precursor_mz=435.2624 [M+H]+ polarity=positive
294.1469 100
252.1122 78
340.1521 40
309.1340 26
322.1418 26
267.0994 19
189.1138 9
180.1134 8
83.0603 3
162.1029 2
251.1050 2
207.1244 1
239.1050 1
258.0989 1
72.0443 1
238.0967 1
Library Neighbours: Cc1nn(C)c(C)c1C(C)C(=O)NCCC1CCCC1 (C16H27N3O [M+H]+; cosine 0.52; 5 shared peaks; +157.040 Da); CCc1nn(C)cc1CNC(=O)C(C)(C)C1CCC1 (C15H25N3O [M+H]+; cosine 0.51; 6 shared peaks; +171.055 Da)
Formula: C23H30N8O
Precursor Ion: C23H31N8O+
Fragments: 322.1418 C16H16N7O+, 309.1340 C15H15N7O+, 294.1469 C15H16N7+, 189.1138 C10H13N4+
Class: Piperazines
Groups: amide; secondary amine; pyridine; piperazine; pyrimidine
Smiles: CN(C)C(=O)c1cc2cnc(Nc3ccc(N4CCNCC4)cn3)nc2n1C1CCCC1
Name: Ribociclib
Instrument: Orbitrap ID-X
Collision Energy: NCE 60%
